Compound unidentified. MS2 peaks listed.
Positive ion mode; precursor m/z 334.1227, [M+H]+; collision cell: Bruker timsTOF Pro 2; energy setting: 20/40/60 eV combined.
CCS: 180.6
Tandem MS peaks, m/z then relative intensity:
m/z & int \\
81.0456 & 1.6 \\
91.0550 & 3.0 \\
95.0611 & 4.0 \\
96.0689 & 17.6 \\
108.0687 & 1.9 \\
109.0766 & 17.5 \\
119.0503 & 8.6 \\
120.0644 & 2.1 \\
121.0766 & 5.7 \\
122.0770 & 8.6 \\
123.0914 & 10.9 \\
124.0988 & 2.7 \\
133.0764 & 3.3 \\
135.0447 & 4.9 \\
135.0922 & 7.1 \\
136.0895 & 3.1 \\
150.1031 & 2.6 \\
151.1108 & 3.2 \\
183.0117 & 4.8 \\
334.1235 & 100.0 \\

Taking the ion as [M+H]+, the neutral mass is 334.1227 - 1.0073 = 333.1154 Da.
Formula: C16H19N3O3S, +2.1 ppm, RDBE 9 (one of 68 candidates at 10 ppm).
What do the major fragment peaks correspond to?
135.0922 C8H11N2+, loss of C8H9NO3S
123.0914 C7H11N2+, loss of C9H9NO3S
119.0503 C8H7O+, loss of C8H13N3O2S
109.0766 C6H9N2+, loss of C10H11NO3S
96.0689 C5H8N2+, loss of C11H12NO3S
Substructure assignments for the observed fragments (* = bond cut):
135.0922 *C1CCc2nc(C)cn2C1
123.0914 *CCc1nc(C)cn1C*
119.0503 *c1ccc2c(c1)CCO2
Assigned: N-{2-methyl-5H,6H,7H,8H-imidazo[1,2-a]pyridin-6-yl}-2,3-dihydro-1-benzofuran-5-sulfonamide / C16H19N3O3S / Cc1cn2c(n1)CCC(NS(=O)(=O)c1ccc3c(c1)CCO3)C2
